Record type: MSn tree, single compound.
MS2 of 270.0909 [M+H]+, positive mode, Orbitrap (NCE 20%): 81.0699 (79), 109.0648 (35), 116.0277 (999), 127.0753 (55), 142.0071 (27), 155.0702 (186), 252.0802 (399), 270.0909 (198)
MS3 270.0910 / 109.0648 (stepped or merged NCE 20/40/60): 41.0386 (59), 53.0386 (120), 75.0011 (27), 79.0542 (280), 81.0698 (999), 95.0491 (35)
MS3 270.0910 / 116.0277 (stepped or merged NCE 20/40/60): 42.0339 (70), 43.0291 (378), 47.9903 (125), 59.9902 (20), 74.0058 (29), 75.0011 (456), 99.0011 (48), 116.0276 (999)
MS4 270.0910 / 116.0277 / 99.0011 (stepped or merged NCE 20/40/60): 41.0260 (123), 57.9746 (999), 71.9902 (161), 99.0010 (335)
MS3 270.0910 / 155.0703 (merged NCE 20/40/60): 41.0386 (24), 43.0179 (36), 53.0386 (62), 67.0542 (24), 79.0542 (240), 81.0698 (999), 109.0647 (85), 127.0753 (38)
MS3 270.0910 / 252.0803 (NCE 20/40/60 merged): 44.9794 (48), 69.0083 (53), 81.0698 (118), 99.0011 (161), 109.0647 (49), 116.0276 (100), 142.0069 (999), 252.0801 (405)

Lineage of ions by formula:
C11H16N3O3S+, minus C4H7N3O2S gives C7H9O+
C11H16N3O3S+, minus C8H10O3 gives C3H6N3S+, minus H3N gives C3H3N2S+
C11H16N3O3S+, minus C3H5N3S gives C8H11O3+
C11H16N3O3S+, minus H2O gives C11H14N3O2S+
1. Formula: C11H15N3O3S
2. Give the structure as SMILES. Cc1nnc(NC(=O)C2CCCCC2C(=O)O)s1
